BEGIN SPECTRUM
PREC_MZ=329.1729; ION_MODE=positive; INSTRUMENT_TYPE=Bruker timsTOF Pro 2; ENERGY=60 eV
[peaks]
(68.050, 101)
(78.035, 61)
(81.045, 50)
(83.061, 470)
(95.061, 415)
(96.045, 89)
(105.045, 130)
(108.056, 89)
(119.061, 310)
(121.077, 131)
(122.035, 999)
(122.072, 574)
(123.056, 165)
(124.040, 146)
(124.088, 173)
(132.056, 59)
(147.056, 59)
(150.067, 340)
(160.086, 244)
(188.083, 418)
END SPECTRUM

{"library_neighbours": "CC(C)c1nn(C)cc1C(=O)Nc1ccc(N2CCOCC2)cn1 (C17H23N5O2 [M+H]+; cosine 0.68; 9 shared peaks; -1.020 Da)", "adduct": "[M+H]+", "neutral_mass": "328.1648", "formula": "C16H20N6O2", "fragments": "188.083 C10H10N3O+; 122.072 C6H8N3+; 122.035 C5H4N3O+; 95.061 C5H7N2+; 83.061 C4H7N2+", "groups": "amide; lactam; imidazole; pyrazole", "smiles": "CN1C(=O)CC(C(=O)N2CCCc3n[nH]cc32)C1c1nccn1C"}
